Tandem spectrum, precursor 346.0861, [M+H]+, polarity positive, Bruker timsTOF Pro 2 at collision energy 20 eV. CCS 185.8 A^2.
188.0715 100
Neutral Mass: 345.0783
Formula: C16H15N3O4S
Fragments: 188.0715 C11H10NO2+
Smiles: CN1C(=O)CCc2cc(C(=O)NCc3nc(C(=O)O)cs3)ccc21
